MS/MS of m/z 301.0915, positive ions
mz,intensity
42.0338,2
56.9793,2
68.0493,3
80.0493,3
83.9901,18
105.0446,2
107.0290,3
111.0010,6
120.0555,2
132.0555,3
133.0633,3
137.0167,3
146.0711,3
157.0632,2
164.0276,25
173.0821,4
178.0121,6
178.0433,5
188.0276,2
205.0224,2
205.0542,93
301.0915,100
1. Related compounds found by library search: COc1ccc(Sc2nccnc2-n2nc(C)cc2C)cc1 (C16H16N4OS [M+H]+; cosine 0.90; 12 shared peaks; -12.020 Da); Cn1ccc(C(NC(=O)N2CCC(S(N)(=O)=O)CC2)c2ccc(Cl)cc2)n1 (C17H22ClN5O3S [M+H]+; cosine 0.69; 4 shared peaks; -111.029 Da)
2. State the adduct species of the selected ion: [M+H]+
3. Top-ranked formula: C15H13FN4S
4. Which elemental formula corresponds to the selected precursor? C15H14FN4S+
5. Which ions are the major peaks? 205.0542 C9H9N4S+; 173.0821 C9H9N4+; 111.0010 C4H3N2S+
6. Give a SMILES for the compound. Cc1cc(C)n(-c2nccnc2Sc2ccccc2F)n1
7. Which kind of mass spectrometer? Orbitrap ID-X, MSn scans merged into one pseudo-MS2
8. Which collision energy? NCE 20/40/45/60 merged
